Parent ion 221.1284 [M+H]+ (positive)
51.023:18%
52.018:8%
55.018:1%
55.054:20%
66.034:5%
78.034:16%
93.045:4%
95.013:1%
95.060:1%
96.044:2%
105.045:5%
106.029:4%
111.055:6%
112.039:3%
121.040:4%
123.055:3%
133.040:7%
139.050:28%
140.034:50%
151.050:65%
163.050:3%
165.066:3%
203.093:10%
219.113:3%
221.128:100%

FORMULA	C12H16N2O2
FRAGMENTS	151.050 C7H7N2O2+, 139.050 C6H7N2O2+, 78.034 C5H4N+, 55.054 C4H7+, 51.023 C4H3+
SMILES	c1cc(N2CCCCCC2)ncc1C(=O)O
NAME	6-(azepan-1-yl)pyridine-3-carboxylic acid
INSTRUMENT	Orbitrap ID-X, MSn scans merged into one pseudo-MS2
COLLISION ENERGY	NCE 20/40/45/60 merged
